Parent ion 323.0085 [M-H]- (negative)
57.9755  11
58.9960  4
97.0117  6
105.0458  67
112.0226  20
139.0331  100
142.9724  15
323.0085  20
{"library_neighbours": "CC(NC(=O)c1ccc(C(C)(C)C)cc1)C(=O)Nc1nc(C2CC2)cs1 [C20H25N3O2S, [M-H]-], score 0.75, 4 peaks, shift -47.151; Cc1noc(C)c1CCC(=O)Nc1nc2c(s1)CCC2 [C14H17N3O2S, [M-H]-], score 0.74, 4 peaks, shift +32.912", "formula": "C14H13ClN2OS2", "rdbe": "9", "smiles": "O=C(CSc1ccc(Cl)cc1)Nc1nc2c(s1)CCC2", "instrument": "Orbitrap ID-X, MSn scans merged into one pseudo-MS2", "collision_energy": "merged NCE 20/30/40/60"}
